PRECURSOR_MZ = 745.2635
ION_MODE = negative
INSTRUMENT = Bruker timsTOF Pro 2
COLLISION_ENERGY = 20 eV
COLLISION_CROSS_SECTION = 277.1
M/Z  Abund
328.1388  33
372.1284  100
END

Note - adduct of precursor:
[2M-H]-
Based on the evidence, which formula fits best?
C17H24FNO5S
Groups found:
carboxylic acid; sulfonamide; benzene ring; piperidine; aryl fluoride
Report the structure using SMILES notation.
Cc1cc(C(=O)O)c(F)c(S(=O)(=O)N2CCC(OCC(C)C)CC2)c1
